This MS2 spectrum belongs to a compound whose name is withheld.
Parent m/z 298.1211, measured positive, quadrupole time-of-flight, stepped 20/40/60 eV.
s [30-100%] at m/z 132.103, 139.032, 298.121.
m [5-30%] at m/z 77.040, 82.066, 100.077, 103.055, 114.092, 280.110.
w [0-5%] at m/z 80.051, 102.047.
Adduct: [M+H]+
Neutral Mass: 297.1132
Precursor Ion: C15H21ClNO3+
Fragments: 139.032 C8H8Cl+; 132.103 C6H14NO2+; 114.092 C6H12NO+
Diagnostic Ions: 77.040 = phenyl
Formula: C15H20ClNO3
Rdbe: 6
Groups: amide, alcohol, methoxy, benzene ring, pyrrolidine, aryl chloride
Smiles: COC1CC(CO)N(C(=O)Cc2cccc(C)c2Cl)C1
Name: 2-(2-chloro-3-methylphenyl)-1-[(2S,4S)-2-(hydroxymethyl)-4-methoxypyrrolidin-1-yl]ethan-1-one
